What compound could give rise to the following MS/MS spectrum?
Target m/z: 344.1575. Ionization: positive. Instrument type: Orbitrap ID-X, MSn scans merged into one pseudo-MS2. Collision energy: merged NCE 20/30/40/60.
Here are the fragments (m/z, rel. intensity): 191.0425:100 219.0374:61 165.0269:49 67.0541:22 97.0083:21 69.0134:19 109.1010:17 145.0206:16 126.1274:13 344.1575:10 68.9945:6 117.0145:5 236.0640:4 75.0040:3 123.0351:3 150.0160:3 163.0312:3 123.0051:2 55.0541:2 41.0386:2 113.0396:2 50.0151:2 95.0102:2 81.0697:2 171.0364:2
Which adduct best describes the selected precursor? [M+H]+. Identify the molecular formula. C16H20F3N3O2. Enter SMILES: CC(C(=O)NCCC1=CCCCC1)n1nc(C(F)(F)F)ccc1=O.
